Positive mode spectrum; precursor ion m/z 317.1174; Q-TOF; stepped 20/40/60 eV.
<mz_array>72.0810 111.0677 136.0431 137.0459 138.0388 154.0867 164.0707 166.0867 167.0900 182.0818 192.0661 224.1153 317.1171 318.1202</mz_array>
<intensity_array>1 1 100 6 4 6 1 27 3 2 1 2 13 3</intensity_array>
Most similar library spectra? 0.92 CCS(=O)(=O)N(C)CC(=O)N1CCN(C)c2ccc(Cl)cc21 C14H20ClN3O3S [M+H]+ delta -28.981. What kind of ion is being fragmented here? [M+H]+. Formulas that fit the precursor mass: C13H20N2O5S (+2.6 ppm), C11H22F2N2O2S2 (+3.3 ppm), C9H19F2N4O4P (-3.4 ppm), C8H21ClN6O3S (+5.3 ppm), C14H21FN2OS2 (+6.9 ppm); 59 CHNOPSFCl formulas within 10 ppm. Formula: C13H20N2O5S. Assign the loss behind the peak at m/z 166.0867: C4H9NO3S. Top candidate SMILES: CCS(=O)(=O)N(C)CC(=O)Nc1cc(OC)cc(OC)c1.
